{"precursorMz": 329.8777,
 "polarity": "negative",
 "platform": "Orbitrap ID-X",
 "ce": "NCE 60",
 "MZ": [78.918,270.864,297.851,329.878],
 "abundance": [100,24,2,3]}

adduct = [M-H]-
formula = C10H7Br2NO2
precursor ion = C10H6Br2NO2-
diagnostic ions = 78.918 = bromide
class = Organoheterocyclic compounds > Indoles and derivatives
smiles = COC(=O)c1c[nH]c2cc(Br)c(Br)cc12
name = methyl 5,6-dibromo-1H-indole-3-carboxylate
